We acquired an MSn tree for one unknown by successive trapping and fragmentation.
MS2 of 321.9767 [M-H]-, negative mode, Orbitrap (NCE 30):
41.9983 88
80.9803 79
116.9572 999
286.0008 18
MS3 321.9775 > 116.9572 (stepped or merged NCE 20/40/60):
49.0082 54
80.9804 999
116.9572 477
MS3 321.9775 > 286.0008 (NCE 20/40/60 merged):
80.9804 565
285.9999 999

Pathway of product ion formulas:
C14H9ClNO2S2- -(C10H7NO2S)-> C4H2ClS-
C14H9ClNO2S2- -(ClH)-> C14H8NO2S2-
1. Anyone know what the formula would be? C14H10ClNO2S2
2. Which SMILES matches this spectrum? O=C(NCc1ccc(-c2ccsc2)o1)c1ccc(Cl)s1
